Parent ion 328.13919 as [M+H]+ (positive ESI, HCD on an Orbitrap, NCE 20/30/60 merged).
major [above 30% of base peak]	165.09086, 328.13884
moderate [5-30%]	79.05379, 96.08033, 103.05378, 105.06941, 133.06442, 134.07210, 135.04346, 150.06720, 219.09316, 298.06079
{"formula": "C16H17N5O3", "smiles": "c1ccn2nc(C(=O)NCCc3ccc(OC)c(OC)c3)nc2n1"}
